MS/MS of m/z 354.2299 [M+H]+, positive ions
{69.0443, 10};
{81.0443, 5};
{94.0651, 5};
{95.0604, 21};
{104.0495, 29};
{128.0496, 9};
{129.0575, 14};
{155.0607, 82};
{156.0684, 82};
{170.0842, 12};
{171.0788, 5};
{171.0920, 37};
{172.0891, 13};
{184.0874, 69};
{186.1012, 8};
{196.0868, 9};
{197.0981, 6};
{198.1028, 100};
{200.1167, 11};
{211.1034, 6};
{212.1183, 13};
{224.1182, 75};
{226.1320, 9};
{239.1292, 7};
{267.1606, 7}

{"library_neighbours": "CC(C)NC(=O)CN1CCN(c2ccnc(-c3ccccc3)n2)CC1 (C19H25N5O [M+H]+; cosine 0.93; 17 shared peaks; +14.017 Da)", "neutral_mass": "353.2216", "candidate_formulas": "C20H27N5O (+3.0 ppm), C12H31N7O3S (+4.9 ppm), C17H31N5OS (-6.5 ppm), C17H33F2NO2S (+7.4 ppm); 22 CHNOPSFCl formulas within 10 ppm", "formula": "C20H27N5O", "precursor_ion": "C20H28N5O+", "fragments": "224.1182 C14H14N3+; 198.1028 C12H12N3+; 184.0874 C11H10N3+; 156.0684 C10H8N2+; 155.0607 C10H7N2+", "name": "2-[4-(2-phenylpyrimidin-4-yl)piperazin-1-yl]-N-propylpropanamide", "smiles": "CCCNC(=O)C(C)N1CCN(c2ccnc(-c3ccccc3)n2)CC1", "instrument": "Bruker timsTOF Pro 2", "collision_energy": "60 eV", "ccs": "196.2"}
